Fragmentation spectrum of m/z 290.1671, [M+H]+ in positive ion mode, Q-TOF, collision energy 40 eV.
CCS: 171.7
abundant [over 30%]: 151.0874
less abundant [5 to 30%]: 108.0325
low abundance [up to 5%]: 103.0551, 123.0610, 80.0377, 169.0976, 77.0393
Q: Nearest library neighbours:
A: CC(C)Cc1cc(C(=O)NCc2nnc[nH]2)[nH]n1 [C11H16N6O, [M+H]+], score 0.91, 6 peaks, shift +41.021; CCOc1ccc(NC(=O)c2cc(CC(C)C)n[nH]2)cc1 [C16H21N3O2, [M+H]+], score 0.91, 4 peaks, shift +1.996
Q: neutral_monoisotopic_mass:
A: 289.1590
Q: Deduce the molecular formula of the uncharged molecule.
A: C16H20FN3O
Q: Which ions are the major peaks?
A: 151.0874 C8H11N2O+, 123.0610 C8H8F+, 108.0325 C5H4N2O+
Q: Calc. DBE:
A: 8
Q: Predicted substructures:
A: amide, benzene ring, pyrazole, aryl fluoride
Q: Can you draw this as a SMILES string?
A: CC(C)Cc1cc(C(=O)NCCc2ccc(F)cc2)[nH]n1
